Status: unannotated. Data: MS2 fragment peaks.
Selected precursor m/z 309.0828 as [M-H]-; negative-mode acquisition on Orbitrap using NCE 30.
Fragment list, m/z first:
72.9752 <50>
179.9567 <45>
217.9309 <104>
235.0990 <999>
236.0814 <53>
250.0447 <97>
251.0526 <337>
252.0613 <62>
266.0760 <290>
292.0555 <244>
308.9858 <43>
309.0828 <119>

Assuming [M-H]-, subtracting the adduct gives 309.0828 + 1.0073 = 310.0901 Da for the neutral.
29 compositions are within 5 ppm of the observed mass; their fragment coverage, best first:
C16H14N4OS +4.0 ppm, 91%
C8H15F5N4OS +4.5 ppm, 91%
C11H17F2N2O4P +2.2 ppm, 47%
C12H19FO6S +4.6 ppm, 46%
C10H13F3N4O4 +3.8 ppm, 45%
Result: C16H14N4OS (+4.0 ppm, RDBE 12). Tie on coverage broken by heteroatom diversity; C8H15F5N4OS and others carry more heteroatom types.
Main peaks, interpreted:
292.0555 C16H10N3OS-, loss of ammonia (H3N)
266.0760 C15H12N3S-, loss of isocyanic acid (CHNO)
252.0613 C14H10N3S-, loss of C2H3NO
250.0447 C14H8N3S-, loss of C2H5NO
72.9752 C2HOS-, loss of C14H12N4
Fragment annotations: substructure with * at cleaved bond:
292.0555 *C(=O)CSc1nc2c(c(-c3cccnc3)c1C#N)CCC2
266.0760 *CSc1nc2c(c(-c3cccnc3)c1C#N)CCC2
252.0613 *Sc1nc2c(c(-c3cccnc3)c1C#N)CCC2
250.0447 *Sc1nc2c(c(-c3cccnc3)c1C#N)CCC2
Correct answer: N#Cc1c(SCC(N)=O)nc2c(c1-c1cccnc1)CCC2 with formula C16H14N4OS
